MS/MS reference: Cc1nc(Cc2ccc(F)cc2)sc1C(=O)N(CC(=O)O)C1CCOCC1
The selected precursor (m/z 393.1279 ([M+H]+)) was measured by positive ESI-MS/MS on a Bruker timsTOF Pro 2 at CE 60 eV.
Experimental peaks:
mass/charge height Ion
109.0457 0.504 C7H6F+
112.0224 0.427
139.0093 0.226
153.0180 0.394 C7H5O4+
167.0288 0.203
206.0446 0.262
234.0393 1.000 C12H9FNOS+
263.0654 0.264 C13H12FN2OS+
Collision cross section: 194.8
